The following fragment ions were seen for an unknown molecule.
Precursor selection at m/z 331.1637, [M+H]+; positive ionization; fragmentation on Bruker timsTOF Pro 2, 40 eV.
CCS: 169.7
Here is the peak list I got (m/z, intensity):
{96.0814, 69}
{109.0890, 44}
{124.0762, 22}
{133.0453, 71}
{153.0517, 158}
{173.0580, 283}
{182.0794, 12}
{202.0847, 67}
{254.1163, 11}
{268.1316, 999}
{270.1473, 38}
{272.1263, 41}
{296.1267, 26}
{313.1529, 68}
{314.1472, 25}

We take [M+H]+, so the intact neutral weighs 331.1637 - 1.0073 = 330.1564 Da.
Within 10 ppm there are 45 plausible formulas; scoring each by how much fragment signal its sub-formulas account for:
C11H27FN4O2S2 +1.4 ppm, 90%
C11H27N2O7P +2.5 ppm, 88%
C16H21F3N2O2 +2.8 ppm, 97%
C10H23FN4O7 +4.1 ppm, 89%
C15H23FN2O5 -8.1 ppm, 87%
Preferred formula C16H21F3N2O2 -- +2.8 ppm, RDBE 6, strongest fragment support.
Here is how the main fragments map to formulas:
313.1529 C16H20F3N2O+, loss of water (H2O)
268.1316 C15H17F3N+, loss of CH5NO2
202.0847 C10H11F3N+, loss of C6H11NO2
173.0580 C9H8F3+, loss of C7H14N2O2
133.0453 C9H6F+, loss of C7H16F2N2O2
109.0890 C7H11N+, loss of C9H11F3NO2
96.0814 C6H10N+, loss of C10H12F3NO2
Everything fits NC(=O)CC1(O)CCCN(CCc2cccc(C(F)(F)F)c2)C1, a C16H21F3N2O2 molecule.
